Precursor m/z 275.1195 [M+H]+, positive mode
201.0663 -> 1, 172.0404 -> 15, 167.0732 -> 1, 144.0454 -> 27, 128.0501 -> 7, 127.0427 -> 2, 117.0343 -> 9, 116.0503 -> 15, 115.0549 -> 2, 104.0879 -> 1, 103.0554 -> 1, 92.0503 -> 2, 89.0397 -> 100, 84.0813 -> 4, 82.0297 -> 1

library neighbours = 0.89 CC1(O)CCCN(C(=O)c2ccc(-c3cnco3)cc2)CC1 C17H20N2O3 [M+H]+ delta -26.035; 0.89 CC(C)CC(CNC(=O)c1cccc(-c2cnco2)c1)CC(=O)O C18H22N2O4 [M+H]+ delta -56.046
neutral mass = 274.1118
formula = C15H15FN2O2
fragments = 172.0404 C10H6NO2+, 128.0501 C6H7FNO+, 116.0503 C5H7FNO+, 84.0813 C5H10N+
smiles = O=c1[nH]cc(C(=O)N2CCCC(F)C2)c2ccccc12
name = 4-(3-fluoropiperidine-1-carbonyl)-1,2-dihydroisoquinolin-1-one
instrument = Bruker timsTOF Pro 2
collision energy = 60 eV
ccs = 161.6
